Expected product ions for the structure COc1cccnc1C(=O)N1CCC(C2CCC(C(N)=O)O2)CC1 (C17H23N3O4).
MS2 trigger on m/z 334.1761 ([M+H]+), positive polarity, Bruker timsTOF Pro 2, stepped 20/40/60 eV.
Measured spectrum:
Major [30-100%]: 78.034; 108.045; 136.039; 334.177 | Moderate [5-30%]: 181.134; 289.155 | Minor [0-5%]: 153.066; 165.066; 185.072
CCS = 173.7
